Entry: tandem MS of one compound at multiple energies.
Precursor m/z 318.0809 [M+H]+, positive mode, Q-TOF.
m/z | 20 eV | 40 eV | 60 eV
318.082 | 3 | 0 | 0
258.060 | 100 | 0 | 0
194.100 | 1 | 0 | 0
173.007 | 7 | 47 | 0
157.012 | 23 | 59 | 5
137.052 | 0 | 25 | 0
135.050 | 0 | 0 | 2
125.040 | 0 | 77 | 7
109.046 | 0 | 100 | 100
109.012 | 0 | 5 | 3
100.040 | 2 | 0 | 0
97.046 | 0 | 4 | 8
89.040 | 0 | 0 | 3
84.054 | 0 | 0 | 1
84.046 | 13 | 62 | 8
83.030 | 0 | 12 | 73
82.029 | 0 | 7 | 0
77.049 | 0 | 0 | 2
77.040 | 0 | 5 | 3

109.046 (C7H6F+) becomes the base peak at high energy, while 258.060 (C11H13FNO3S+) holds that role at low energy.
1. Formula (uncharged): C13H16FNO5S
2. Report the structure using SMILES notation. COC(=O)C1CN(S(=O)(=O)c2ccc(C)cc2F)CCO1
